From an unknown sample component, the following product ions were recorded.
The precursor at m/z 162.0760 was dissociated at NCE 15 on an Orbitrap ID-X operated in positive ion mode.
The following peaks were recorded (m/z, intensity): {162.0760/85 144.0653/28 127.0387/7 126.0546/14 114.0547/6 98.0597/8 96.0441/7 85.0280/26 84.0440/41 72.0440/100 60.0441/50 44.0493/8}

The [M+H-H2O]+ assignment implies a neutral mass of 162.0760 + 17.0033 = 179.0793 Da.
No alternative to C6H13NO5 lies within 5 ppm; its error is -0.5 ppm and RDBE is 1.
Key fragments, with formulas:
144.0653 C6H10NO3+, loss of water (H2O)
127.0387 C6H7O3+, loss of H5NO
126.0546 C6H8NO2+, loss of two waters (H4O2)
98.0597 C5H8NO+, loss of CH4O3
85.0280 C4H5O2+, loss of C2H7NO2
84.0440 C4H6NO+, loss of C2H6O3
72.0440 C3H6NO+, loss of C3H6O3
60.0441 C2H6NO+, loss of C4H6O3
44.0493 C2H6N+, loss of C4H6O4
Product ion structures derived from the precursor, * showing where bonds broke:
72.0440 *C(*)C(N)C=O
60.0441 *C(N)C=O
Classify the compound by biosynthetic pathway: Carbohydrates / Aminosugars and aminoglycosides
This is (2R,3R,4S,5R)-2-amino-3,4,5,6-tetrahydroxyhexanal (C6H13NO5): NC(C=O)C(O)C(O)C(O)CO
